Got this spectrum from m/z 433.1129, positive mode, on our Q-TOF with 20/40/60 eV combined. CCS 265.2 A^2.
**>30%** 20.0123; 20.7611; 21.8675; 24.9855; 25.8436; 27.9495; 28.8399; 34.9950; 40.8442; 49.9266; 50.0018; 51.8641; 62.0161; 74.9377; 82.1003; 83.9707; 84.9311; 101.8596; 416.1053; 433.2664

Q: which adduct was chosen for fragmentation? [M+H]+. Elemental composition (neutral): C21H25BrN2O3.
